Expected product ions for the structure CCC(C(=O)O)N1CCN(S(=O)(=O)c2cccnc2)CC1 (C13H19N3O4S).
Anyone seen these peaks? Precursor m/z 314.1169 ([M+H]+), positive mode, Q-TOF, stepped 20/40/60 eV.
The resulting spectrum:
84.068 11% C4H8N2+
84.081 23% C5H10N+
97.077 17% C5H9N2+
98.097 15% C6H12N+
99.092 22% C5H11N2+
125.107 8% C7H13N2+
126.115 12% C7H14N2+
127.123 55% C7H15N2+
139.056 11%
169.097 25% C8H13N2O2+
268.112 100% C12H18N3O2S+
314.117 74% C13H20N3O4S+
